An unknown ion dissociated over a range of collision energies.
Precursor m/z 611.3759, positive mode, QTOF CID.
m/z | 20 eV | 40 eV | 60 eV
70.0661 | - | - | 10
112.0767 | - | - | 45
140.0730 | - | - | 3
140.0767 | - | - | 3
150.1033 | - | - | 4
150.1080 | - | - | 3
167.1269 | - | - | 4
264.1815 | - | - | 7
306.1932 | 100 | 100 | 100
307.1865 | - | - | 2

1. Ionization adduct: [2M+H]+
2. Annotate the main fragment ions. 306.1932 C15H24N5O2+; 112.0767 C6H10NO+
3. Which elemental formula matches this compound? C15H23N5O2
4. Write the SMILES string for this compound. CCc1nnc2n1CC(NC(=O)C1CCCN1C(C)=O)CC2
